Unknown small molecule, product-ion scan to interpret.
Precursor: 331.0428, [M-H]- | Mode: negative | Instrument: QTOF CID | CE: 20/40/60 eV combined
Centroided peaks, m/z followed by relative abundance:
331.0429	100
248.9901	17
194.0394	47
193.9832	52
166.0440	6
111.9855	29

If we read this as [M-H]-, the neutral should be 331.0428 + 1.0073 = 332.0501 Da.
formula_candidates=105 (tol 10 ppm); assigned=C15H13ClN4OS; error=+0.7 ppm; rdbe=11
Main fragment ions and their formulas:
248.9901 C11H6ClN2OS-, loss of C4H6N2
193.9832 C9H5ClNS-, loss of C6H7N3O
So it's Cn1nccc1C(=O)NCc1cnc(-c2ccc(Cl)cc2)s1, which fits C15H13ClN4OS.
